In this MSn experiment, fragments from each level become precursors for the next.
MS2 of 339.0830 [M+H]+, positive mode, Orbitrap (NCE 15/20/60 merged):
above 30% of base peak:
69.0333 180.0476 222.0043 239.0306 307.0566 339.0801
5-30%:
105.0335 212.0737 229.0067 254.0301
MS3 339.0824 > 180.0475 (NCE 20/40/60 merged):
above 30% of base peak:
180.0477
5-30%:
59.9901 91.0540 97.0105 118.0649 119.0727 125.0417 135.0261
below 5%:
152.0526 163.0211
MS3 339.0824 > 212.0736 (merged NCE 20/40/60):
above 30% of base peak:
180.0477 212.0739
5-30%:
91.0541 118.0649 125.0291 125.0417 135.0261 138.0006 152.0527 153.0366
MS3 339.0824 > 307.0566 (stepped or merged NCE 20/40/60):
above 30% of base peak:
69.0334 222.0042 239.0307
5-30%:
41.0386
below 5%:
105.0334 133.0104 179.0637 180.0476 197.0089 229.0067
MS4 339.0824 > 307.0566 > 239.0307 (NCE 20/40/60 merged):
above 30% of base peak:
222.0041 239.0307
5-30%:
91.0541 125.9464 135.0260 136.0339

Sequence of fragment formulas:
C15H19N2O3S2+ -(C6H9NO2S)-> C9H10NOS+
C15H19N2O3S2+ -(C5H5NOS)-> C10H14NO2S+
C15H19N2O3S2+ -(CH4O)-> C14H15N2O2S2+ -(C4H4O)-> C10H11N2OS2+
FORMULA: C15H18N2O3S2
SMILES: COC(=O)c1c(NC(=S)NC(=O)C2CC2)sc2c1CCCC2
